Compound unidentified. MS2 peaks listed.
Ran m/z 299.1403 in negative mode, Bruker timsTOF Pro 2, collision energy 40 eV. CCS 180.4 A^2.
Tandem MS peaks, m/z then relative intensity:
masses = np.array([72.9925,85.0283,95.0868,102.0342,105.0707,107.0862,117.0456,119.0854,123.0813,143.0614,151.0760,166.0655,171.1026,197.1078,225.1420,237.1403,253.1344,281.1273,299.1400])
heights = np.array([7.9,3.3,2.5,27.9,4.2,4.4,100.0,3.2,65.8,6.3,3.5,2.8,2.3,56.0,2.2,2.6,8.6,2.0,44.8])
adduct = [M-H]-
precursor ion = C17H19N2O3-
neutral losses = CH2O2 (formic acid (or H2O + CO)) to 253.1344
formula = C17H20N2O3
rdbe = 9
smiles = N#Cc1ccc(N2CCC(C3CCC(C(=O)O)O3)CC2)cc1
